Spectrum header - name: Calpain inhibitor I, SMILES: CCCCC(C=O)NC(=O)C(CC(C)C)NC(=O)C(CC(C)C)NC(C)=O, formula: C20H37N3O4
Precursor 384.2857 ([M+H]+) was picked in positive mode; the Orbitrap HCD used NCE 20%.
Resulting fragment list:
big peaks: [86.0963 [C5H12N+],229.1916 [C12H25N2O2+]]
mid-size peaks: [269.1867 [C14H25N2O3+]]
small peaks: [116.1070 [C6H14NO+],128.1070 [C7H14NO+],156.1020 [C8H14NO2+],227.2123 [C13H27N2O+]]
